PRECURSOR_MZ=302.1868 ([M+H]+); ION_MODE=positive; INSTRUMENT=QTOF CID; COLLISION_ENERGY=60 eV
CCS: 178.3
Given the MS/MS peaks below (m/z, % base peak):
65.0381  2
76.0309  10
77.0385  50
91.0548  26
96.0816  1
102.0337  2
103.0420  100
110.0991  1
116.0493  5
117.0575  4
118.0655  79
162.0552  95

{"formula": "C17H23N3O2", "groups": "tertiary amine, benzene ring, pyrrolidine", "smiles": "CN1CCC2(CCN(Cc3ccc4c(c3)oc(=O)n4C)C2)C1", "name": "3-methyl-6-({7-methyl-2,7-diazaspiro[4.4]nonan-2-yl}methyl)-2,3-dihydro-1,3-benzoxazol-2-one"}
